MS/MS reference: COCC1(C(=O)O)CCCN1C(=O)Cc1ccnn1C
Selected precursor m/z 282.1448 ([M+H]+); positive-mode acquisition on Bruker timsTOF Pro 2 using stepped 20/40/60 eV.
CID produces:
282.145 : 1000; 114.092 : 610; 95.061 : 586; 123.056 : 523; 160.097 : 396; 250.119 : 389; 82.066 : 238; 204.114 : 160
